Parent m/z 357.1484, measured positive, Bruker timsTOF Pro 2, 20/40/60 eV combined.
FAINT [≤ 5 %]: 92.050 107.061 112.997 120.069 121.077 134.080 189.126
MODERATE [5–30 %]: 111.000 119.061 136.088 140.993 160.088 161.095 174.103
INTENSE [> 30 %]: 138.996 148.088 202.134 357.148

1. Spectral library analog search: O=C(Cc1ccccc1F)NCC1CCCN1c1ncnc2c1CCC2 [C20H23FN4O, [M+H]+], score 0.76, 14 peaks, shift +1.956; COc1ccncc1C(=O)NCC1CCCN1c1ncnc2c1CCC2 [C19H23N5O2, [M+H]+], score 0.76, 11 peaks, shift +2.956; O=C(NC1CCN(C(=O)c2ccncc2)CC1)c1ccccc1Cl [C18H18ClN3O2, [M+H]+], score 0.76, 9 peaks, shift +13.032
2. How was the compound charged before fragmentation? [M+H]+
3. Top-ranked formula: C19H21ClN4O
4. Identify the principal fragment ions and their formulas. 202.134 C12H16N3+; 174.103 C10H12N3+; 160.088 C9H10N3+; 138.996 C7H4ClO+; 136.088 C7H10N3+; 121.077 C7H9N2+; 119.061 C7H7N2+; 111.000 C6H4Cl+
5. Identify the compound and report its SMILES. O=C(NCC1CCCN1c1ncnc2c1CCC2)c1ccccc1Cl
